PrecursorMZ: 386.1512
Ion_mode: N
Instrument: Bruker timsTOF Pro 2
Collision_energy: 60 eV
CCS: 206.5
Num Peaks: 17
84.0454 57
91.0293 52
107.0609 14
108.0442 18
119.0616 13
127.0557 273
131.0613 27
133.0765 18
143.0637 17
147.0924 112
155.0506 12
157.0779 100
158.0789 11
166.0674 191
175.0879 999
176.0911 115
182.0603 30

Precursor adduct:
[M-H]-
Top-ranked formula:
C23H21N3O3
functional_groups:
amide, lactam, benzene ring
Proposed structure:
N(CC(=O)Nc1cccc(N2CCCC2=O)c1)C(=O)c1ccc2ccccc2c1
